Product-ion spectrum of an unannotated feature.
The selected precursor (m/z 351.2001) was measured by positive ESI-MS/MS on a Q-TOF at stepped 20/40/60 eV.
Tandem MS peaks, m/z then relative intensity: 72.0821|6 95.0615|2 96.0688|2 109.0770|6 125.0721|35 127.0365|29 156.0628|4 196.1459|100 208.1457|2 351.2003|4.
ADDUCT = [M+H]+
FORMULA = C18H24F2N4O
SMILES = C1COC(CNCc2ccc(F)c(F)c2)C(c2cnn(C)c2)N1CC
NAME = [(3,4-difluorophenyl)methyl]({[(2S,3S)-4-ethyl-3-(1-methyl-1H-pyrazol-4-yl)morpholin-2-yl]methyl})amine
